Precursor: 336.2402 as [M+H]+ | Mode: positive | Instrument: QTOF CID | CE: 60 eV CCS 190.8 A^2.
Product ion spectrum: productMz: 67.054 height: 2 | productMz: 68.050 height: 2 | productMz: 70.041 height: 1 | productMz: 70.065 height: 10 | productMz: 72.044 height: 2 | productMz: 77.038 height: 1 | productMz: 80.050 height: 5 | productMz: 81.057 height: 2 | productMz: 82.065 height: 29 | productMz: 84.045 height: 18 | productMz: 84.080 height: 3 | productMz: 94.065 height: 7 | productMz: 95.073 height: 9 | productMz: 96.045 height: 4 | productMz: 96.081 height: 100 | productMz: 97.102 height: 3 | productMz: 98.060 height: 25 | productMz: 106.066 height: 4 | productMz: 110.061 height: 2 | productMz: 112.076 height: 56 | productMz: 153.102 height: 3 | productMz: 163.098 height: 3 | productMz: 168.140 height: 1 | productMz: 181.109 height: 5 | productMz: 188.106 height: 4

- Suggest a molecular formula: C17H29N5O2
- In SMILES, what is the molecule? O=C(CCN1CCC(O)(Cn2ccnn2)C1)NCC1CCCCC1
